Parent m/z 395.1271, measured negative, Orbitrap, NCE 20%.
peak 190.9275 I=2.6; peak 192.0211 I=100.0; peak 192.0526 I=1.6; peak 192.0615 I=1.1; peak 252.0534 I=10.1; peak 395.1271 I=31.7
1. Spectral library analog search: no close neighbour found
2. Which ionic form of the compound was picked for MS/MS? [M-H]-
3. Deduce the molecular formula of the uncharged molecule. C21H21ClN4O2
4. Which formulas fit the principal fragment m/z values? 252.0534 C11H11ClN3O2-
5. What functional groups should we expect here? lactam, urea, benzene ring, indole, aryl chloride
6. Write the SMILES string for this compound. Cc1cc2cc(CNC(=O)NC3CC(=O)N(c4ccc(Cl)cc4)C3)ccc2[nH]1
